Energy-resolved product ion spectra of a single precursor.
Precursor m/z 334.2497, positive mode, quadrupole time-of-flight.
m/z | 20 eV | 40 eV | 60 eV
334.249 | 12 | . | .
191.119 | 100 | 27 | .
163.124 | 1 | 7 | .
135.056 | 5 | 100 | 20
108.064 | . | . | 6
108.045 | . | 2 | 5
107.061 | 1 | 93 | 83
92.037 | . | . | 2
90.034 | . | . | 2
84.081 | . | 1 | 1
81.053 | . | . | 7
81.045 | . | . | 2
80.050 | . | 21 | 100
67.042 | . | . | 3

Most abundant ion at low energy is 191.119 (C11H15N2O+); at high energy it is 80.050 (C5H6N+).
Q: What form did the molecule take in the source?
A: [M+H]+
Q: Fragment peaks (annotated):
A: 191.119 C11H15N2O+, 135.056 C7H7N2O+, 107.061 C6H7N2+, 80.050 C5H6N+
Q: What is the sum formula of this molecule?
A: C19H31N3O2
Q: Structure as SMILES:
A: C1CC1c1c(C(=O)N2CCCC(OCCC)C2)cnn1C(C)CC
